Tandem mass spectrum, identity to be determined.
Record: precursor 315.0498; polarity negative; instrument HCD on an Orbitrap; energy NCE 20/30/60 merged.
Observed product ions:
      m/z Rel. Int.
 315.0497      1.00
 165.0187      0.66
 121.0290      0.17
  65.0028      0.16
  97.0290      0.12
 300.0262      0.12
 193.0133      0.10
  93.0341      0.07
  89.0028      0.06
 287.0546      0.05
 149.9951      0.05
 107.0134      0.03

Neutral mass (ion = [M-H]-): 315.0498 + 1.0073 = 316.0571 Da.
Got 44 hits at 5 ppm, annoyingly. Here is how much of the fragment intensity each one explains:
C11H13ClN4O5 -1.2 ppm, 100%
C14H14F2O4S -3.2 ppm, 100%
C16H12O7 -3.9 ppm, 100%
Tie-break: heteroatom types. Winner C16H12O7 (-3.9 ppm, RDBE 11); runner-up C11H13ClN4O5 needs more element kinds.
With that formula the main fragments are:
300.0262 C15H8O7-, loss of a methyl radical (CH3)
287.0546 C15H11O6-, loss of carbon monoxide (CO)
193.0133 C9H5O5-, loss of C7H6O2
165.0187 C8H5O4-, loss of C8H6O3
93.0341 C6H5O-, loss of C10H6O6
89.0028 C6HO-, loss of C10H10O6
Which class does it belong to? Flavones
Reported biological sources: Vellozia streptophylla, Chromolaena odorata, among others
Verdict: Rhamnetin, formula C16H12O7, SMILES c1(-c2oc3cc(OC)cc(O)c3c(=O)c2O)ccc(O)c(O)c1.
